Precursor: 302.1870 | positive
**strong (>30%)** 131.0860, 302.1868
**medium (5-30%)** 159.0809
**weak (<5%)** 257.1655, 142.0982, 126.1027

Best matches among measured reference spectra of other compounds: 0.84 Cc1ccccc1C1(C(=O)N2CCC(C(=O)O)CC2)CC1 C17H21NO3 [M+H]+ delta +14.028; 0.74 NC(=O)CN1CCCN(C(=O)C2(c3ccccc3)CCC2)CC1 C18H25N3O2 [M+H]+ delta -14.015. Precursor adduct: [M+H]+. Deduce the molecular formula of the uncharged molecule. C17H23N3O2. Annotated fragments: 257.1655 C16H21N2O+; 159.0809 C11H11O+; 131.0860 C10H11+. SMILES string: Cc1ccccc1C1(C(=O)N2CCN(CC(N)=O)CC2)CC1. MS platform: Bruker timsTOF Pro 2. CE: 20 eV. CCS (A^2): 175.0.
